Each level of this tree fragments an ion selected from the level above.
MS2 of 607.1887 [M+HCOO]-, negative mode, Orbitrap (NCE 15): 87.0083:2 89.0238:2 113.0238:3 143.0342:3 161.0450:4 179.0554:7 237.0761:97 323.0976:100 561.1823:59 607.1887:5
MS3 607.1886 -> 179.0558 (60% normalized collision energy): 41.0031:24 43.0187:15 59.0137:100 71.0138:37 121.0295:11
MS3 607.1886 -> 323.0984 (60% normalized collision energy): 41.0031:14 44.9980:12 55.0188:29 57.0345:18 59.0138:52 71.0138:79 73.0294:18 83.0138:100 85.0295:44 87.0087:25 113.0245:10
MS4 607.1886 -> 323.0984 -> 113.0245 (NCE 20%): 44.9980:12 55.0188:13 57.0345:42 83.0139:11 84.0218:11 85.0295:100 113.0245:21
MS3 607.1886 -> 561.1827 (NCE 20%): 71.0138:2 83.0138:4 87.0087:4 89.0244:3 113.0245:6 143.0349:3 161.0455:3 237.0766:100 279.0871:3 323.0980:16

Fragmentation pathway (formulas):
C25H35O17- -(C19H24O11)-> C6H11O6-
C25H35O17- -(C13H16O7)-> C12H19O10- -(C7H14O7)-> C5H5O3-
C25H35O17- -(CH2O2)-> C24H33O15-
1. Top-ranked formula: C24H34O15
2. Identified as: Glomeratose A
3. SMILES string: COc1cc(C=CC(=O)OC2C(O)C(CO)OC2(CO)OC2OC(CO)C(O)C(O)C2O)cc(OC)c1OC
4. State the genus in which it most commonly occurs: Polygala
